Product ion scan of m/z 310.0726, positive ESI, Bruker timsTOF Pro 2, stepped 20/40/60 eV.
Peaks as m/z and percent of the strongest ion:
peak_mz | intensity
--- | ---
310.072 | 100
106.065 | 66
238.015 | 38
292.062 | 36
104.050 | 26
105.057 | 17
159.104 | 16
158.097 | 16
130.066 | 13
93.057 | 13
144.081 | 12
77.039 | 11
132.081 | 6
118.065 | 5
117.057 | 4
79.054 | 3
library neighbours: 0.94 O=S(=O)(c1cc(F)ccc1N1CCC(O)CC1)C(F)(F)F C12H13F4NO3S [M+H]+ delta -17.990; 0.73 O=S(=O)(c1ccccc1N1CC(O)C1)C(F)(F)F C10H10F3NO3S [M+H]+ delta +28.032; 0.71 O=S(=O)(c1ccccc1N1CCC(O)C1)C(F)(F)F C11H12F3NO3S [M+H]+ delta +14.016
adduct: [M+H]+
formula: C12H14F3NO3S
diagnostic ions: 77.039 = phenyl
smiles: O=S(=O)(c1ccccc1N1CCC(O)CC1)C(F)(F)F
